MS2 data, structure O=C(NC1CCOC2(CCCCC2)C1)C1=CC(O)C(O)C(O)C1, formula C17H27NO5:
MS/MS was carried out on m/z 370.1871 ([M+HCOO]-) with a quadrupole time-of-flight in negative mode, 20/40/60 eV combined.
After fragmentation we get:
[81.0348, 6][C5H5O-] [93.0346, 5][C6H5O-] [111.0453, 18][C6H7O2-] [250.1443, 15][C14H20NO3-] [278.1764, 14][C16H24NO3-] [280.1561, 2][C15H22NO4-] [288.1602, 46][C17H22NO3-] [306.1710, 52][C17H24NO4-] [324.1805, 57][C17H26NO5-] [370.1860, 100]
Collision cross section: 192.3
